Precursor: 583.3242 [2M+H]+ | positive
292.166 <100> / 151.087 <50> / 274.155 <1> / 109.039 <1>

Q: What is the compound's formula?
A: C15H21N3O3
Q: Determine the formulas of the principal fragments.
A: 292.166 C15H22N3O3+; 151.087 C8H11N2O+
Q: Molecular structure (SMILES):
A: Cc1nn(C(C)C)cc1C(=O)N1C2CCC1C(C(=O)O)C2
Q: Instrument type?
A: Bruker timsTOF Pro 2
Q: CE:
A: 40 eV
Q: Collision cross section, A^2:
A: 227.4
